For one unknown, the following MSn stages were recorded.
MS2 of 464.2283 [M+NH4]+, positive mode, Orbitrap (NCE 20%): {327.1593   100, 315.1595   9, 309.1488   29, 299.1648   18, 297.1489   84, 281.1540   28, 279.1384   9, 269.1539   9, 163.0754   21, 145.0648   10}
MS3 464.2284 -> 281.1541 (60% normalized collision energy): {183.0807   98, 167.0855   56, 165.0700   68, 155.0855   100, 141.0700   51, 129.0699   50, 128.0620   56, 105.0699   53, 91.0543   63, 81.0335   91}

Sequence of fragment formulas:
C24H34NO8+ -(C5H13NO6)-> C19H21O2+
1. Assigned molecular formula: C24H30O8
2. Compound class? Dicarboxylic acids and derivatives
3. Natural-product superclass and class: Terpenoids; Diterpenoids
4. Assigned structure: CC(=O)OCC12C(=O)CC(C)C3(CC(c4ccoc4)OC3OC(C)=O)C1CCCC21CO1
5. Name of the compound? Gnaphalidin
